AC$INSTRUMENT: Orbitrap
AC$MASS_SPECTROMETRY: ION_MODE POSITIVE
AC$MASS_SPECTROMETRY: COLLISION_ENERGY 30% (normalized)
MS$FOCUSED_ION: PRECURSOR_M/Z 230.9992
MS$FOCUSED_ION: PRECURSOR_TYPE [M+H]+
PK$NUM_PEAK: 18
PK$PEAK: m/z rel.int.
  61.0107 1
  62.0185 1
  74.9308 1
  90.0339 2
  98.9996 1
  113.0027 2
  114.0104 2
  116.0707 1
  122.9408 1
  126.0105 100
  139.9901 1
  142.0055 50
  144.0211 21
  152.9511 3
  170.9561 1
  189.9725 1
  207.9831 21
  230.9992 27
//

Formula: C8H7ClN2O2S
Fragments: 126.0105 C6H5ClN+
Class: Organoheterocyclic compounds > Thiadiazines > Benzothiadiazines
Groups: aniline nitrogen; sulfonamide; benzene ring; aryl chloride
Smiles: CC1=NS(=O)(=O)c2cc(Cl)ccc2N1
Name: diazoxide
